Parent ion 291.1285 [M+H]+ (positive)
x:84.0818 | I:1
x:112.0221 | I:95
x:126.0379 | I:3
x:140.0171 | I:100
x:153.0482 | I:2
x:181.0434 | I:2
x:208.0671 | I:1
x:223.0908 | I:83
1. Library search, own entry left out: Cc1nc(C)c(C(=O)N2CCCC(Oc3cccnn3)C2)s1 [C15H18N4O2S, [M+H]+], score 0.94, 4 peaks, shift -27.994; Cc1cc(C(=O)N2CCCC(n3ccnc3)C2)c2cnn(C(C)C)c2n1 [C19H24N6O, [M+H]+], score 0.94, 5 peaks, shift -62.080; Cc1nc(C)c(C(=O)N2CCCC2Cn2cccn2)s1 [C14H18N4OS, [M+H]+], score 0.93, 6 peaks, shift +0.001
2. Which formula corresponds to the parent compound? C14H18N4OS
3. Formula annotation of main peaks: 223.0908 C11H15N2OS+; 140.0171 C6H6NOS+; 112.0221 C5H6NS+
4. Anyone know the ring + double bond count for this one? 8
5. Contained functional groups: amide, pyrrolidine, pyrazole, thiazole
6. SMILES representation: CCc1ncc(C(=O)N2CCCC2Cn2cccn2)s1
7. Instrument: Bruker timsTOF Pro 2
8. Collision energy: 40 eV
